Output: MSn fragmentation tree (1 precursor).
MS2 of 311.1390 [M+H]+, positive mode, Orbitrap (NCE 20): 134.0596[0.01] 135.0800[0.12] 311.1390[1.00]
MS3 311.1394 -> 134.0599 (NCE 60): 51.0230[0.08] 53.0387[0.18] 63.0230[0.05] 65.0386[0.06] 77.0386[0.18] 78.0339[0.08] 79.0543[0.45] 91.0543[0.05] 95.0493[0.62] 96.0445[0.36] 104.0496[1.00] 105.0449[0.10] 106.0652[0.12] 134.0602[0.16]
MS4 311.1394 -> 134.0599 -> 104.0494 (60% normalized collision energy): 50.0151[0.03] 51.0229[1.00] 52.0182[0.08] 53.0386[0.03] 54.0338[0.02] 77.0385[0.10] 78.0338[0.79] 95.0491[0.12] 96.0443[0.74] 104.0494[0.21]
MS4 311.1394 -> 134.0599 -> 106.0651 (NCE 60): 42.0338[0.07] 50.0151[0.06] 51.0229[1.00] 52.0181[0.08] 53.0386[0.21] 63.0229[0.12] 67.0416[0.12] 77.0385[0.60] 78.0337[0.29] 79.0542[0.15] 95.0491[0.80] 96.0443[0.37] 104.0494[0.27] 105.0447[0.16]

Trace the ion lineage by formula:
C18H19N2O3+ -(C10H11NO2)-> C8H8NO+ -(CH2O)-> C7H6N+
C18H19N2O3+ -(C10H11NO2)-> C8H8NO+ -(CO)-> C7H8N+
{"formula": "C18H18N2O3", "smiles": "COc1ccc(CCNC(=O)c2cc3nc(C)ccc3o2)cc1"}
